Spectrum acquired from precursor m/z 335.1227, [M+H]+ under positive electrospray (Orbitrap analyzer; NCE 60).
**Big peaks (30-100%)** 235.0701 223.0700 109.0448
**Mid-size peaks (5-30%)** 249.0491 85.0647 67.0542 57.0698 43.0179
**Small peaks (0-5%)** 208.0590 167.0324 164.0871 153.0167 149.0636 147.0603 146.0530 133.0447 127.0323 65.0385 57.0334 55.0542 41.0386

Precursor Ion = C17H20FN2O2S+
Diagnostic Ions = 109.0448 = fluorobenzyl, 57.0698 = butyl cation
Formula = C17H19FN2O2S
Smiles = Cc1nc(NC(=O)C2CCCOC2)sc1Cc1ccc(F)cc1
